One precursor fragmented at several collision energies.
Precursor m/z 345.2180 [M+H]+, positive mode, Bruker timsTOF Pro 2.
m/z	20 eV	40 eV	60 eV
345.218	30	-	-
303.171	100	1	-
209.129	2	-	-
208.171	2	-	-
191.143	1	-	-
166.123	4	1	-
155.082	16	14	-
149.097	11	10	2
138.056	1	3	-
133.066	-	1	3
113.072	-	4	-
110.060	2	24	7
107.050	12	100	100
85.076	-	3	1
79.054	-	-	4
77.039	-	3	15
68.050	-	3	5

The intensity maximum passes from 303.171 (C17H23N2O3+) at low energy to 107.050 (C7H7O+) at high energy.
{"fragments": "303.171 C17H23N2O3+, 155.082 C7H11N2O2+, 149.097 C10H13O+, 110.060 C6H8NO+, 107.050 C7H7O+, 77.039 C6H5+", "formula": "C20H28N2O3", "smiles": "Cc1noc(C)c1CC(=O)NC(C)CCc1ccc(OC(C)C)cc1"}
